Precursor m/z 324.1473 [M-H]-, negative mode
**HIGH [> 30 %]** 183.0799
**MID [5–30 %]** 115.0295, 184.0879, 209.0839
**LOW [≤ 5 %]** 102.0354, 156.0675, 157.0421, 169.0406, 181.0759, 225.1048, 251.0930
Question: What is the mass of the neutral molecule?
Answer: 325.1539
Question: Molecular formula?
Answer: C17H19N5O2
Question: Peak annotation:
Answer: 209.0839 C12H9N4-, 184.0879 C11H10N3-, 102.0354 C7H4N-
Question: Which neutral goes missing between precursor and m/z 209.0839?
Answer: C5H9NO2
Question: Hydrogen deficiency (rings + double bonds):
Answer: 11
Question: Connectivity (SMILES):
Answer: NC(=O)C1CCCN1C(=O)c1ccc(-c2nc(C3CC3)n[nH]2)cc1
Question: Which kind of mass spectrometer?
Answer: Bruker timsTOF Pro 2
Question: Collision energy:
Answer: 60 eV
Question: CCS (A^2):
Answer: 189.8
